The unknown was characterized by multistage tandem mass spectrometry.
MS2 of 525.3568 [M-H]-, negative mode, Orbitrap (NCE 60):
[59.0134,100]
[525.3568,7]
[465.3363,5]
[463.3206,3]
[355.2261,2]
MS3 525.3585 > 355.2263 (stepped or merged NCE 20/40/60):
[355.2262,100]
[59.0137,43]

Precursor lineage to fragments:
C33H49O5- -(C10H18O2)-> C23H31O3-
Q: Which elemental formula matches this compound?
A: C33H50O5
Q: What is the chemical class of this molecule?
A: Prenol lipids / Triterpenoids
Q: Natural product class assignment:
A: Terpenoids / Triterpenoids
Q: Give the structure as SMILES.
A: O(C(C)=O)C1CCC2(C)C3=CCC4(C)C(C(CCC(=C)C(C)C)C(=O)O)C(O)CC4(C)C3=CCC2C1(C)C
Q: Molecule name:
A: dehydropachymic acid
Q: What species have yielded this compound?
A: Wolfiporia extensa
